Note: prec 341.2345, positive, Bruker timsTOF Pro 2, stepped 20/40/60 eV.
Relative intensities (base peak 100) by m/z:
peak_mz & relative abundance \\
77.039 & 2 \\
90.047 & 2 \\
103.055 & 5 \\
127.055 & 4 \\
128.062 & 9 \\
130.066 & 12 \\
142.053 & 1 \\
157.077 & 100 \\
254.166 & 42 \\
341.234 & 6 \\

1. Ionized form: [M+H]+
2. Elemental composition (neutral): C20H28N4O
3. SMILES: c1cnn(-c2ccc(CN3CCC(CN4CCOCC4)CC3)cc2)c1
